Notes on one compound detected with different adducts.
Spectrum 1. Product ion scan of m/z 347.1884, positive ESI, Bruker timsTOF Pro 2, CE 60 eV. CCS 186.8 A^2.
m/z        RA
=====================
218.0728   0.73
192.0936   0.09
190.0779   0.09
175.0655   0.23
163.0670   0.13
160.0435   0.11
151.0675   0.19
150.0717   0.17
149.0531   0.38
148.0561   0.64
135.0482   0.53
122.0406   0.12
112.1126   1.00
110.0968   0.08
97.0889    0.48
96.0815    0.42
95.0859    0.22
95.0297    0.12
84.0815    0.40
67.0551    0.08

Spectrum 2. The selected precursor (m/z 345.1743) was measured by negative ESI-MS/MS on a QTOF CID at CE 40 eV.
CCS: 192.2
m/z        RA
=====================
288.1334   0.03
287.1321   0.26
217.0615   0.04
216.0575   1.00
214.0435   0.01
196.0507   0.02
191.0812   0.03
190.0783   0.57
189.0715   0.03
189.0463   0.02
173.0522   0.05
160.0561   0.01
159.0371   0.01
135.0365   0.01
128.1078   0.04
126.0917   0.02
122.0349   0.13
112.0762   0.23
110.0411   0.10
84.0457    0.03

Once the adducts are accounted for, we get 346.1811 from 347.1884 as [M+H]+; 346.1816 from 345.1743 as [M-H]-.
Question: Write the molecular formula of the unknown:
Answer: C18H23FN4O2
Question: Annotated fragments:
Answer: from the [M+H]+ precursor, 218.0728 C11H9FN3O+; 112.1126 C7H14N+; 97.0889 C6H11N+; 96.0815 C6H10N+; 84.0815 C5H10N+
Question: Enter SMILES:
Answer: Cc1cc(NC(=O)N2CCCC2C(C)(C)O)nn1-c1cccc(F)c1
